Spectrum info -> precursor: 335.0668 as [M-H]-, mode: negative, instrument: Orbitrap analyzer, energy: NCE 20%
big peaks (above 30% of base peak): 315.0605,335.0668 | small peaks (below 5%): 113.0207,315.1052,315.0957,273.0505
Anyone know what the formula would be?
C16H14F2N2O2S
Major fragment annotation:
315.0605 C16H12FN2O2S-
Sum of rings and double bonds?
10
Top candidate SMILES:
CC1(C)CC(=O)c2sc(NC(=O)c3c(F)cccc3F)nc2C1
